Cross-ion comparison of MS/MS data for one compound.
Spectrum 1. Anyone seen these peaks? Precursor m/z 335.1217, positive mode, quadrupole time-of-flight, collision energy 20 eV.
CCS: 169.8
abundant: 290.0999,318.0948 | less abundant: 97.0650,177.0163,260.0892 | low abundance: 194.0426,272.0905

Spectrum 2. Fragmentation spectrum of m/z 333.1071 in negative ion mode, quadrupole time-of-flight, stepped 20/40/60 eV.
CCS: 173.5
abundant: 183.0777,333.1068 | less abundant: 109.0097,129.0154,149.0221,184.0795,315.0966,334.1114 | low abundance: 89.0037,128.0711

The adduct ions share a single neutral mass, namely 334.1144 from 335.1217 as [M+H]+, 334.1144 from 333.1071 as [M-H]-.
{"formula": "C14H17F3N2O4", "fragments": "from the [M+H]+ precursor, 318.0948 C14H15F3NO4+, 290.0999 C13H15F3NO3+, 260.0892 C12H13F3NO2+, 177.0163 C7H4F3O2+, 97.0650 C6H9O+", "smiles": "Cc1cc(C(=O)NCC2(C(N)=O)CCOCC2)c(C(F)(F)F)o1"}
